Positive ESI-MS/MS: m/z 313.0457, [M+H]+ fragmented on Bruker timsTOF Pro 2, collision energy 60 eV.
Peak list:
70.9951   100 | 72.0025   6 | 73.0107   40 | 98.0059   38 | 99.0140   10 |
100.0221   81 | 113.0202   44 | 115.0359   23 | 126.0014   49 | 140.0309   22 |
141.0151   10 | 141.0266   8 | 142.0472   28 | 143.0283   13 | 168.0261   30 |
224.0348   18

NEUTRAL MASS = 312.0380
FRAGMENTS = 168.0261 C8H4F2NO+; 142.0472 C7H6F2N+; 113.0202 C6H3F2+; 100.0221 C4H6NS+; 98.0059 C4H4NS+
FORMULA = C13H10F2N2O3S
SMILES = Cc1ncsc1C(=O)NC(C(=O)O)c1ccc(F)c(F)c1
